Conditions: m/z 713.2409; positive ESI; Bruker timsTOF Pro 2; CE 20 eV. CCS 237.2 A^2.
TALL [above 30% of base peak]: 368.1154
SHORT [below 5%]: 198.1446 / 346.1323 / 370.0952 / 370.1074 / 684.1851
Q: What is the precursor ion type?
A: [2M+Na]+
Q: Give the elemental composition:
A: C16H19N5O2S
Q: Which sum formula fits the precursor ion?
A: C32H38N10NaO4S2+
Q: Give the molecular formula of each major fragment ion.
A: 368.1154 C16H19N5NaO2S+
